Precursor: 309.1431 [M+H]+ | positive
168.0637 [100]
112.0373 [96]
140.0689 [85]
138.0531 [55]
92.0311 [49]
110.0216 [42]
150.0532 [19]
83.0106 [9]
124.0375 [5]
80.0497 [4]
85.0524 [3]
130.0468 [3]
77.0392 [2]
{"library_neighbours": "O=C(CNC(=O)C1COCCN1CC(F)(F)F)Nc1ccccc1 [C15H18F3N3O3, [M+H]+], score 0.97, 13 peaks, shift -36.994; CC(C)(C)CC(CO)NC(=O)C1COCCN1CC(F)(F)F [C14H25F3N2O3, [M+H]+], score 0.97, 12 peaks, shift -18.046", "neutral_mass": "308.1348", "formula": "C13H19F3N2O3", "smiles": "C1C2CCC(O2)C1NC(=O)C1COCCN1CC(F)(F)F", "instrument": "Bruker timsTOF Pro 2", "collision_energy": "60 eV", "ccs": "166.6"}
